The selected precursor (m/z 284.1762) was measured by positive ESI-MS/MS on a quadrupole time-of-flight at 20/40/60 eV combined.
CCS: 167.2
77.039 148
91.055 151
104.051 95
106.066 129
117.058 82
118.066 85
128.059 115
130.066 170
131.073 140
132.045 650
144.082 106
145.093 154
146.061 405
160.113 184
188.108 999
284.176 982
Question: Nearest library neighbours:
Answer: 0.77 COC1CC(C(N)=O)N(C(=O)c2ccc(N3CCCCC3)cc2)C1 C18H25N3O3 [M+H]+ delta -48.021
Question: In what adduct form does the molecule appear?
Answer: [M+H]+
Question: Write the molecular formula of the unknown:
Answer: C17H21N3O
Question: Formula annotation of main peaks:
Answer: 188.108 C12H14NO+; 160.113 C11H14N+; 146.061 C9H8NO+; 132.045 C8H6NO+; 130.066 C9H8N+
Question: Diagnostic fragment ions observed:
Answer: 91.055 = benzyl/tropylium, 77.039 = phenyl
Question: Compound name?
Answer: N-{3-[(3,5-dimethyl-1H-pyrazol-1-yl)methyl]phenyl}-2-methylcyclopropane-1-carboxamide
Question: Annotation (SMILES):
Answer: Cc1cc(C)n(Cc2cccc(NC(=O)C3CC3C)c2)n1
